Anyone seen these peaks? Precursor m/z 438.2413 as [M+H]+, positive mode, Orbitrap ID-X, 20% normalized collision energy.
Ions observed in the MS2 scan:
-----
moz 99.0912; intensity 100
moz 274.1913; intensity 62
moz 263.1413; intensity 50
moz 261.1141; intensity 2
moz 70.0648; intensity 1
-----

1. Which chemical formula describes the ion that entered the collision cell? C23H29FN7O+
2. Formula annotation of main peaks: 274.1913 C16H24N3O+; 263.1413 C12H16FN6+; 99.0912 C5H11N2+
3. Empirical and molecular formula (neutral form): C23H28FN7O
4. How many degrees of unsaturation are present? 13
5. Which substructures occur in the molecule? tertiary amine, urea, benzene ring, piperazine, aryl fluoride
6. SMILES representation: CC(C)(C)c1ccc(NC(=O)N2CCN(Cc3nnnn3-c3ccc(F)cc3)CC2)cc1
